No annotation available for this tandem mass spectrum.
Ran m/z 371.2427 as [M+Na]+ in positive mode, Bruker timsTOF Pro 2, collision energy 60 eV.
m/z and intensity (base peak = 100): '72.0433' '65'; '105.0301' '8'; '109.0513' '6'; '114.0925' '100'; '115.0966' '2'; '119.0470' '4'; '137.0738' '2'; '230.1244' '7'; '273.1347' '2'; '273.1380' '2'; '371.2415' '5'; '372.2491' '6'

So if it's [M+Na]+, the molecule itself is 371.2427 - 22.9892 = 348.2535 Da.
My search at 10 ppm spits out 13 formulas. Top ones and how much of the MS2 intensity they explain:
C16H33FN4O3 -0.5 ppm, 89%
C17H37N2O3P -2.0 ppm, 92%
C19H32N4O2 +2.7 ppm, 94%
C16H36N4O2S -6.9 ppm, 89%
C12H29FN10O +7.2 ppm, 92%
In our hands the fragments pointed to C19H32N4O2: +2.7 ppm, RDBE 6.
MS2 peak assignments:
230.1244 C11H17N3NaO+, loss of C8H15NO
119.0470 C6H8NaO+, loss of C13H24N4O
114.0925 C6H12NO+, loss of C13H20N3NaO
105.0301 C5H6NaO+, loss of C14H26N4O
72.0433 C3H6NO+, loss of C16H26N3NaO
Proposed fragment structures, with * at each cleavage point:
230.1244 *Cn1ccc(NC(=O)C2CCC(*)CC2)n1
114.0925 *CCCC(=O)N(C)C
72.0433 *C(=O)N(C)C
Record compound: (1r,4r)-N-{1-[3-(dimethylcarbamoyl)propyl]-1H-pyrazol-3-yl}-4-(propan-2-yl)cyclohexane-1-carboxamide [C19H32N4O2] CC(C)C1CCC(C(=O)Nc2ccn(CCCC(=O)N(C)C)n2)CC1
